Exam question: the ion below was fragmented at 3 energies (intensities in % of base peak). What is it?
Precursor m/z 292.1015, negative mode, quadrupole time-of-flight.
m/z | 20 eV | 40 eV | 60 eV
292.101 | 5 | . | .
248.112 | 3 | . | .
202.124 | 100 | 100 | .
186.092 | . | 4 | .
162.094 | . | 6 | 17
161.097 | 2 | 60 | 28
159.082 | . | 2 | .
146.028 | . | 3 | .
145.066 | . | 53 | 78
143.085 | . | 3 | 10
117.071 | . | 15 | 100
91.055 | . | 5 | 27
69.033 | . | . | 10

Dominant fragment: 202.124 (C13H16NO-) at low energy, 117.071 (C9H9-) at high energy.
- Precursor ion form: [M-H]-
- Propose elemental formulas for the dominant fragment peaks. 202.124 C13H16NO-; 162.094 C10H12NO-; 145.066 C10H9O-; 117.071 C9H9-; 91.055 C7H7-; 69.033 C4H5O-
- What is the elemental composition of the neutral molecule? C15H19NO3S
- Propose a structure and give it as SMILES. Cc1ccc(CCC(=O)NC2(C(=O)O)CCSC2)cc1
